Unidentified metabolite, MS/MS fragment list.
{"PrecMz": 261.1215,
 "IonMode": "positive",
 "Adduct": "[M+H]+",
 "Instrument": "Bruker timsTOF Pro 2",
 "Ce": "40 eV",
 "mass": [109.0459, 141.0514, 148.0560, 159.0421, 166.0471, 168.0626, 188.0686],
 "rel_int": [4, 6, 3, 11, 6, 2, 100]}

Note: [M+H]+ assumed; M = 261.1215 - 1.0073 = 260.1142 Da.
Of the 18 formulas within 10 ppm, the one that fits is C12H15F3N2O (+2.2 ppm, RDBE 5).
Breaking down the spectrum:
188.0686 C9H9F3N+, loss of C3H7NO
159.0421 C8H6F3+, loss of C4H10N2O
148.0560 C9H7FN+, loss of C3H9F2NO
141.0514 C8H7F2+, loss of C4H9FN2O
Which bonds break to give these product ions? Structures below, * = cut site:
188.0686 *CNc1cccc(C(F)(F)F)c1C
159.0421 *c1cccc(C(F)(F)F)c1C
Candidate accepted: CCNC(=O)CNc1cccc(C(F)(F)F)c1C, C12H15F3N2O.
